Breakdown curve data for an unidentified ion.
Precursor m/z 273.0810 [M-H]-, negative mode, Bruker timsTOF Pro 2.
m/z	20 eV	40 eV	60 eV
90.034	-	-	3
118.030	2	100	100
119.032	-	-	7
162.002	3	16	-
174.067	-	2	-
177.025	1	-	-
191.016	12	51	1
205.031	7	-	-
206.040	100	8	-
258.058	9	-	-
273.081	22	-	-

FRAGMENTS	206.040 C9H8N3OS-; 191.016 C8H5N3OS-
FORMULA	C13H14N4OS
SMILES	COc1ccc(-c2nnc(SCCCC#N)[nH]2)cc1
